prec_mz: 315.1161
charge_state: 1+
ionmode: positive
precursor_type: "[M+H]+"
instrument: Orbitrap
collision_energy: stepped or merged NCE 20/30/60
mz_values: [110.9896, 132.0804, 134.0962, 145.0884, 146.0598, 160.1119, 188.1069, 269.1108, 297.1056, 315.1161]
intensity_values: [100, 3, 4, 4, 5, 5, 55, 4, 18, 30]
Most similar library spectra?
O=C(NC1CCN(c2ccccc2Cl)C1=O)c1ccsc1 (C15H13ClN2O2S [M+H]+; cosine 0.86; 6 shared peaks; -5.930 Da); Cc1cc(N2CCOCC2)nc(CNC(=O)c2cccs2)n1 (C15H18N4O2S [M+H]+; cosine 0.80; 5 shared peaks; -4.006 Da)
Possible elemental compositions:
C17H18N2O2S (-0.2 ppm), C14H19FN2O3S (-3.9 ppm), C12H18F4N2OS (+3.9 ppm), C10H21ClFN4O2P (+4.3 ppm), C19H19ClO2 (+4.7 ppm); 25 CHNOPSFCl formulas within 5 ppm
Which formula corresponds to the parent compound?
C17H18N2O2S
Resolved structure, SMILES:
C1(=O)C(NC(=O)c2cccs2)CCN1c1cc(C)cc(C)c1
